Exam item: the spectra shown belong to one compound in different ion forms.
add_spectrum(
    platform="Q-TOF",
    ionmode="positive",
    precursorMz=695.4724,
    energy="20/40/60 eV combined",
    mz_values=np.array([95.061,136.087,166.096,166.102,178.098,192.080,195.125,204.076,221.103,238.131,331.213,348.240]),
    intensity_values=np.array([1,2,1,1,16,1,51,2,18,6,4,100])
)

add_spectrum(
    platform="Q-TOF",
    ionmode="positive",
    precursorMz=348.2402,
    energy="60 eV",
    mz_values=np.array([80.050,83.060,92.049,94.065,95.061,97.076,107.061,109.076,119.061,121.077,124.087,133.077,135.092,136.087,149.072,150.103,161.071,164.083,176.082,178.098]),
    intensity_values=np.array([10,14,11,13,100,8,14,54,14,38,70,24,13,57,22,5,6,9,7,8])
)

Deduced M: 347.2326 from 695.4724 as [2M+H]+, 347.2329 from 348.2402 as [M+H]+.
formula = C18H29N5O2
fragments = from the [M+H]+ precursor, 136.087 C7H10N3+, 124.087 C6H10N3+, 121.077 C7H9N2+, 109.076 C6H9N2+, 95.061 C5H7N2+
smiles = Cn1cc(C2CN(C(=O)NC3CCCC(C)(C)C3)CC2C(N)=O)cn1
